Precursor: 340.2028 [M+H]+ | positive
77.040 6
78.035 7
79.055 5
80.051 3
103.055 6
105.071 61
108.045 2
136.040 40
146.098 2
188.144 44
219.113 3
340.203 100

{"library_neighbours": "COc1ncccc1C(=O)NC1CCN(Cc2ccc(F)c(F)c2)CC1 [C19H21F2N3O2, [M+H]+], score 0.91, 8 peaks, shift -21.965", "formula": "C20H25N3O2", "fragments": "188.144 C13H18N+; 136.040 C7H6NO2+; 105.071 C8H9+; 103.055 C8H7+; 78.035 C5H4N+", "diagnostic_ions": "77.040 = phenyl", "smiles": "COc1ncccc1C(=O)NC1CCN(CCc2ccccc2)CC1", "name": "2-methoxy-N-[1-(2-phenylethyl)piperidin-4-yl]pyridine-3-carboxamide", "instrument": "Bruker timsTOF Pro 2", "collision_energy": "20/40/60 eV combined", "ccs": "183.3"}
